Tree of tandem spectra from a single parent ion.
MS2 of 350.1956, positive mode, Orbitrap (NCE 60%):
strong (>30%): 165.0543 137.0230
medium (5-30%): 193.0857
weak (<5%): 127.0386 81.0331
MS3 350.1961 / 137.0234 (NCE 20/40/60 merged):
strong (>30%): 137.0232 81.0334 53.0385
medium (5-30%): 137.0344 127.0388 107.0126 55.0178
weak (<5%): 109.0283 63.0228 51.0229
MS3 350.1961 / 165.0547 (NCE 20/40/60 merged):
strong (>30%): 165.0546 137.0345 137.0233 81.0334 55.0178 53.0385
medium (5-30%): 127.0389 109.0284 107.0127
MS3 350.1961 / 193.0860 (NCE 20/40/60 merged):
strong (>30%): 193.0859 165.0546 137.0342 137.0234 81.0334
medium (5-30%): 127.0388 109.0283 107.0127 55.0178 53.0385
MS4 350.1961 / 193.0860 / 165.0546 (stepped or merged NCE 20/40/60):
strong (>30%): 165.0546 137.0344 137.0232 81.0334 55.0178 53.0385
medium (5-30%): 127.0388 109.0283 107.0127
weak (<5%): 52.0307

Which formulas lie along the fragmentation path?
C19H28NO5+, minus C12H23NO2 gives C7H5O3+
C19H28NO5+, minus C10H19NO2 gives C9H9O3+
C19H28NO5+, minus C8H15NO2 gives C11H13O3+, minus C2H4 gives C9H9O3+
adduct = [M+H]+
formula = C19H27NO5
name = ethyl 1-(3,4-diethoxybenzoyl)-3-piperidinecarboxylate
smiles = C1CCC(C(=O)OCC)CN1C(=O)c1ccc(OCC)c(OCC)c1
